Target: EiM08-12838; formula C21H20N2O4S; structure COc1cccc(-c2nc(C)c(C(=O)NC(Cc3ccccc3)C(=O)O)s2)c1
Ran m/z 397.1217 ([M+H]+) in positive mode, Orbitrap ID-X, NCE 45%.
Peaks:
mz,intensity,formula
70.9947,10,
120.0804,14,C8H10N+
134.0603,7,C8H8NO+
151.0210,31,
204.0479,20,C11H10NOS+
205.0555,16,C11H11NOS+
206.0635,22,C11H12NOS+
232.0427,100,C12H10NO2S+
351.1170,59,C20H19N2O2S+
